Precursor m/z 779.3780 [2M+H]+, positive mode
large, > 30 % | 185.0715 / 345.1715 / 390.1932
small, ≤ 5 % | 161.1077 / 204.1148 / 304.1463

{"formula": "C22H23N5O2", "fragments": "390.1932 C22H24N5O2+; 345.1715 C21H21N4O+; 185.0715 C11H9N2O+", "smiles": "Cc1cn(-c2ccccc2)nc1C(=O)Nc1ccc2c(c1)CN(CC(N)=O)CC2", "instrument": "Bruker timsTOF Pro 2", "collision_energy": "60 eV", "ccs": "274.1"}
